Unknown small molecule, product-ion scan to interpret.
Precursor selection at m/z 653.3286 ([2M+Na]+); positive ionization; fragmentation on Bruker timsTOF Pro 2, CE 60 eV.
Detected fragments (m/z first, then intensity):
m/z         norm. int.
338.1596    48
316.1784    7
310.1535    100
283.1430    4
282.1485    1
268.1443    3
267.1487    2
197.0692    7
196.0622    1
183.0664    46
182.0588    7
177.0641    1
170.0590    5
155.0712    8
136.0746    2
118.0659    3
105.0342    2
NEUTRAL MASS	315.1695
PRECURSOR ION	C32H42N10NaO4+
FRAGMENTS	338.1596 C16H21N5NaO2+; 118.0659 C8H8N+
FORMULA	C16H21N5O2
RDBE	9
GROUPS	amide, benzene ring
SMILES	CN(Cc1nnn(CCC2CCCO2)n1)C(=O)c1ccccc1
